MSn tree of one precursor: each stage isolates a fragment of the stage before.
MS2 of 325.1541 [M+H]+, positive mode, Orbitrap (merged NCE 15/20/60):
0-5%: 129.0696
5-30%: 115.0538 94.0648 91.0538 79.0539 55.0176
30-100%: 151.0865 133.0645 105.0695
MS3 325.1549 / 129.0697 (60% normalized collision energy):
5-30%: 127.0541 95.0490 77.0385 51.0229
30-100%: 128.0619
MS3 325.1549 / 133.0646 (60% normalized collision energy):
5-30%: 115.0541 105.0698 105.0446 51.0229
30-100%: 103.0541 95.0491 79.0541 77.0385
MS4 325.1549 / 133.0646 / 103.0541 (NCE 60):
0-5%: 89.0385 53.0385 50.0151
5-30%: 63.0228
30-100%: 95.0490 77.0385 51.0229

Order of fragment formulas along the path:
C19H21N2O3+, minus C9H12N2O3 gives C10H9+
C19H21N2O3+, minus C10H12N2O2 gives C9H9O+, minus CH2O gives C8H7+
{"formula": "C19H20N2O3", "smiles": "CNC(=O)c1cccc(NC(=O)CC2OCCc3ccccc32)c1"}
